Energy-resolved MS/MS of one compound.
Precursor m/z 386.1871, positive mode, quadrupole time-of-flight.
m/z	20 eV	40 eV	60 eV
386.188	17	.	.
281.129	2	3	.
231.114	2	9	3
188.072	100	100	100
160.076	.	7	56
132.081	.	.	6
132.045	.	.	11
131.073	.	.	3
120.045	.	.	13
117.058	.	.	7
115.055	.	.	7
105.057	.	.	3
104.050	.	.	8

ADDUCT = [M+H]+
FRAGMENTS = 188.072 C11H10NO2+; 160.076 C10H10NO+; 132.045 C8H6NO+; 120.045 C7H6NO+
FORMULA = C24H23N3O2
SMILES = O=C1CCCN1c1ccc(C(=O)N2CCn3cccc3C2c2ccccc2)cc1
